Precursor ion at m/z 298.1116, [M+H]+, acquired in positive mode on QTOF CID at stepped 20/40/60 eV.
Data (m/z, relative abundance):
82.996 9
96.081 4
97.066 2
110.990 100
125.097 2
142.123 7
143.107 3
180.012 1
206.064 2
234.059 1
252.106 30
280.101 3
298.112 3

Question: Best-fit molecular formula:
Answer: C14H19NO4S
Question: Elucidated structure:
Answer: OC(=O)C1(NC(=O)c2ccsc2)CC(OCC)C1(C)C
